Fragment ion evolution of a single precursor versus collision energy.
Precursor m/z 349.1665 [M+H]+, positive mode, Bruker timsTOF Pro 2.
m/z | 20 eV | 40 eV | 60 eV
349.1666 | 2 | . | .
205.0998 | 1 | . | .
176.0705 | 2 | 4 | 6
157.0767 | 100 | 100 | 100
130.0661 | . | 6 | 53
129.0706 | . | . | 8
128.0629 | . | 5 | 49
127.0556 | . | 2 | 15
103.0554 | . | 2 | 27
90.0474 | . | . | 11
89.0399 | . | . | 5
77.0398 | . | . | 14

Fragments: 157.0767 C10H9N2+, 130.0661 C9H8N+, 90.0474 C7H6+, 77.0398 C6H5+
Formula: C20H20N4O2
Smiles: O=C(NCc1ccc(-n2cccn2)cc1)c1cc2c([nH]c1=O)CCCC2
